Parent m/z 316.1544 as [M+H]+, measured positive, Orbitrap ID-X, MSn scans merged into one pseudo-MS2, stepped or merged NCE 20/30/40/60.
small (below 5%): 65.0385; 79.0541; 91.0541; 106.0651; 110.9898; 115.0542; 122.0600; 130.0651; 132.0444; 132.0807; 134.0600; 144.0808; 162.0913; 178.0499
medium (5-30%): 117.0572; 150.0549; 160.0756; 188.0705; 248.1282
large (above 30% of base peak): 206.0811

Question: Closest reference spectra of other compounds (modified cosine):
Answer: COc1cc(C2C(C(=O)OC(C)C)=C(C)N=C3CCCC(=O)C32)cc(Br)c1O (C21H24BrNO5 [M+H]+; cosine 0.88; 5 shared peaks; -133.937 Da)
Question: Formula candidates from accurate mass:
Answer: C18H21NO4 (+0.2 ppm), C12H27Cl2N3O2 (-2.9 ppm), C12H22N5O3P (+3.5 ppm), C19H17N5 (-4.0 ppm); 17 CHNOPSFCl formulas within 5 ppm
Question: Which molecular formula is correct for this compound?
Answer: C18H21NO4
Question: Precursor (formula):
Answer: C18H22NO4+
Question: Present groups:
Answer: ester; ketone; furan
Question: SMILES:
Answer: CC1=C(C(=O)OC(C)C)C(c2ccco2)C2=C(CCCC2=O)N1
